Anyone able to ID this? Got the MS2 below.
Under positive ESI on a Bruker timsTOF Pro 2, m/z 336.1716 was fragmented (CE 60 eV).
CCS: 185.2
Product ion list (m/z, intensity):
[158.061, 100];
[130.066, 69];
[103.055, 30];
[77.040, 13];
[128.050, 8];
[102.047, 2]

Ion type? [M+H]+. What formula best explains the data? C20H21N3O2. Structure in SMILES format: Cn1cc(C(=O)N2CCN(c3ccccc3O)CC2)c2ccccc21. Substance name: 2-[4-(1-methyl-1H-indole-3-carbonyl)piperazin-1-yl]phenol.
